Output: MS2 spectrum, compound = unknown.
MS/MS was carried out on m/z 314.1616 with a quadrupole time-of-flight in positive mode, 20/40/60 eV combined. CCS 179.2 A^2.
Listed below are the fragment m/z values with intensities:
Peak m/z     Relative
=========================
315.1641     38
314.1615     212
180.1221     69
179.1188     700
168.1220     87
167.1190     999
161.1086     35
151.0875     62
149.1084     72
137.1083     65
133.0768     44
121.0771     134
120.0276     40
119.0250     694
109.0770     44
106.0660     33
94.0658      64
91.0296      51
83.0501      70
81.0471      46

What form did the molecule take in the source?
[M+H-H2O]+
Identify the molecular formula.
C16H21N5O3
Proposed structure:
CC(=O)NC1(c2nc(C)no2)CCN(C(=O)c2ccc(C)n2C)C1
